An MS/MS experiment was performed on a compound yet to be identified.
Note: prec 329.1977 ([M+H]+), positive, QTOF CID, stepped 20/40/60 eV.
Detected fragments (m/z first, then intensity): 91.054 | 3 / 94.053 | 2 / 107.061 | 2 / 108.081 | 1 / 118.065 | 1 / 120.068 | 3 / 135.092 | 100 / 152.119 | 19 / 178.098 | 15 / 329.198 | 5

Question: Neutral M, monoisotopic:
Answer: 328.1899
Question: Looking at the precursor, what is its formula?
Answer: C18H25N4O2+
Question: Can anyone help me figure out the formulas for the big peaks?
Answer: 178.098 C9H12N3O+, 152.119 C8H14N3+, 135.092 C8H11N2+, 91.054 C7H7+
Question: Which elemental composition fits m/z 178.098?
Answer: C9H12N3O+
Question: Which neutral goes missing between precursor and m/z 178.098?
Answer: C9H13NO
Question: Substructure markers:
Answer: 91.054 = benzyl/tropylium
Question: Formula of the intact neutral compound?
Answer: C18H24N4O2
Question: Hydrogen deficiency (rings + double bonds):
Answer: 9
Question: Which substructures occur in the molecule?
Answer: urea; benzene ring; imidazole
Question: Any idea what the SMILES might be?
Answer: CCOc1ccccc1CNC(=O)NCc1cn2c(n1)CCCC2
